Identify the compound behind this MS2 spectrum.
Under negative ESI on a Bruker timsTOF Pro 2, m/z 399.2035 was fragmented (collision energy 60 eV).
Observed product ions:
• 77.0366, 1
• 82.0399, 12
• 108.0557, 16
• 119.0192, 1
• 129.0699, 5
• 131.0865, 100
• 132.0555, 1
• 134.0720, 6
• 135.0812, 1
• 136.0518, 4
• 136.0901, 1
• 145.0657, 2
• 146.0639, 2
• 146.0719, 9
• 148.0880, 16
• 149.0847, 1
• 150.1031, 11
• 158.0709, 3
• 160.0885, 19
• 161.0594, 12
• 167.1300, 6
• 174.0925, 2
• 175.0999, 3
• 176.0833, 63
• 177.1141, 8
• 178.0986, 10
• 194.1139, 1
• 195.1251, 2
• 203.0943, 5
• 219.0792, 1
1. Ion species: [M+HCOO]-
2. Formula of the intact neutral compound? C20H26N4O2
3. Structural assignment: Cc1ccc(C=CCC(=O)NCC2CC(c3nnc(C)[nH]3)CC2O)cc1
